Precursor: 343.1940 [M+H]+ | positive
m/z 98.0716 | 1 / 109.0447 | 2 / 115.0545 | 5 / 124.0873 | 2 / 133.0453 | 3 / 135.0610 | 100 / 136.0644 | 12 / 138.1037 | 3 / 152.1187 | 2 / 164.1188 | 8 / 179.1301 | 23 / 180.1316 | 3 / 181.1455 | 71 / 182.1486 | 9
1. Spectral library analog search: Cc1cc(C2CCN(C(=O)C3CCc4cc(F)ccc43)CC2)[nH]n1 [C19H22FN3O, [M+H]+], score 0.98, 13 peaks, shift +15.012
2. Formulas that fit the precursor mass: C19H23FN4O (+3.3 ppm), C15H29ClF2N2O2 (-5.4 ppm), C14H30O9 (-6.6 ppm), C12H20F2N10 (+7.8 ppm), C13H28ClFN4O3 (+9.7 ppm); 40 CHNOPSFCl formulas within 10 ppm
3. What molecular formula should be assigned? C19H23FN4O
4. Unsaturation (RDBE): 10
5. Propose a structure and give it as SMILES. c1c(F)ccc2c1CCC2C(=O)N1CCC(c2n[nH]c(CC)n2)CC1
6. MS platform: Bruker timsTOF Pro 2
7. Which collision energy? 40 eV
8. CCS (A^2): 176.6
